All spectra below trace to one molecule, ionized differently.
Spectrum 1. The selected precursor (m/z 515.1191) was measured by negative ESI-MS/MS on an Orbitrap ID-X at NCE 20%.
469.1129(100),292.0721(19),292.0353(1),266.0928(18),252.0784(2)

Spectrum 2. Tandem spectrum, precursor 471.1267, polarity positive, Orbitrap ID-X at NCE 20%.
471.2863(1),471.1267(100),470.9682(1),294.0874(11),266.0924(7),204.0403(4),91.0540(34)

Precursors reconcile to 470.1209 from 515.1191 as [M+HCOO]-, 470.1194 from 471.1267 as [M+H]+.
State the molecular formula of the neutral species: C23H17F3N4O4. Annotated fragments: from the [M+HCOO]- precursor, 469.1129 C23H16F3N4O4-; 292.0721 C16H10N3O3-; 266.0928 C15H12N3O2-. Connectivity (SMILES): c1cc(NC(=O)Cn2c(=O)n(Cc3ccccc3)c(=O)c3ncccc32)ccc1OC(F)(F)F.
